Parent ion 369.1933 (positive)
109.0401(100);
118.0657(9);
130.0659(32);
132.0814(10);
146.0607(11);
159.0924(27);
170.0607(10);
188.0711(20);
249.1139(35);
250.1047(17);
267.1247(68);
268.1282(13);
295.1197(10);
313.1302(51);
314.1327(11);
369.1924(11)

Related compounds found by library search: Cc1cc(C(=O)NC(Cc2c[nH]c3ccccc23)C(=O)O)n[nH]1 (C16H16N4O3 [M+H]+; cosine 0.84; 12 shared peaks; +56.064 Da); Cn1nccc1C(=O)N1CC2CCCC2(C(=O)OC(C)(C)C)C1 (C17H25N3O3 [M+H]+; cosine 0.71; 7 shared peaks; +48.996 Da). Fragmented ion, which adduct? [M+H]+. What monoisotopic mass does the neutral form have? 368.1848. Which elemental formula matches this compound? C20H24N4O3. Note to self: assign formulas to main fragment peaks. 313.1302 C16H17N4O3+; 267.1247 C15H15N4O+; 249.1139 C15H13N4+; 188.0711 C11H10NO2+; 159.0924 C10H11N2+; 146.0607 C9H8NO+; 130.0659 C9H8N+; 109.0401 C5H5N2O+. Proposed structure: Cc1cc(C(=O)NC(Cc2c[nH]c3ccccc23)C(=O)O)nn1C(C)(C)C. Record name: 2-[(1-tert-butyl-5-methyl-1H-pyrazol-3-yl)formamido]-3-(1H-indol-3-yl)propanoic acid. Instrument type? Bruker timsTOF Pro 2. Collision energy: stepped 20/40/60 eV. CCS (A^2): 188.1.
